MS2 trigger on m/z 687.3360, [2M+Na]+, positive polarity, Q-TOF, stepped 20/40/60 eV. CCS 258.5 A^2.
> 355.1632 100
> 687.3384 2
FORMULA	C18H24N2O4
FRAGMENTS	355.1632 C18H24N2NaO4+
